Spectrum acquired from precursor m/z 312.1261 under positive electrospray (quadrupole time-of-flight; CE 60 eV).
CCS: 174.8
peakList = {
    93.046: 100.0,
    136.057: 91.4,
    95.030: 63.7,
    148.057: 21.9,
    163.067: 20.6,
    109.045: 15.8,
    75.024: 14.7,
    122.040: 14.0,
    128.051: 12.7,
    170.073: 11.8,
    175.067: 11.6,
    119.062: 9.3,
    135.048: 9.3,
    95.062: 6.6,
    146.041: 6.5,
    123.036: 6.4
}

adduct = [M+H]+
formula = C16H14FN5O
diagnostic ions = 109.045 = fluorobenzyl
groups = amide; benzene ring; pyrazole; aryl fluoride
smiles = Cc1cnc(C(=O)Nc2cnn(-c3ccccc3F)c2C)cn1
